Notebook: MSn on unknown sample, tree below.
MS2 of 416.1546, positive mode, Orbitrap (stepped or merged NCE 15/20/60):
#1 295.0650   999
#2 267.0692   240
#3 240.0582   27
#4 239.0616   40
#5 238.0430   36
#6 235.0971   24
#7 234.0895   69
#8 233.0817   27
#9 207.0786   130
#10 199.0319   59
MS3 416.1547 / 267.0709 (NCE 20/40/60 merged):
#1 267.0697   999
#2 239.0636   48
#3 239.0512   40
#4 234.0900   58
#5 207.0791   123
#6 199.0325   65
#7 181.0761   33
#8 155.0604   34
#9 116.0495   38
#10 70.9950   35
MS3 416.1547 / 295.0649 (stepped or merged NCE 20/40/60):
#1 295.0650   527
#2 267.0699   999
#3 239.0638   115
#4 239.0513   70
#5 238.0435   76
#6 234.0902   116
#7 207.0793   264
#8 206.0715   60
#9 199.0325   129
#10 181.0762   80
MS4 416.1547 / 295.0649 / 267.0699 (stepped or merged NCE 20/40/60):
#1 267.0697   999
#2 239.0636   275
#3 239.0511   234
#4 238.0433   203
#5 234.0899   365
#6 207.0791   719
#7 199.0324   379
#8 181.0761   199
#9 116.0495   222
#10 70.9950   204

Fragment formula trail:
C23H22N5OS+, minus C9H11NO gives C14H11N4S+
C23H22N5OS+, minus C8H11N gives C15H11N4OS+, minus CO gives C14H11N4S+
Question: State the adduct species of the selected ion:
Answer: [M+H]+
Question: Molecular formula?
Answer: C23H21N5OS
Question: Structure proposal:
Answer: Cc1ccc(NC(=O)CSc2ccc(-c3ccc(-n4cccn4)cc3)nn2)c(C)c1
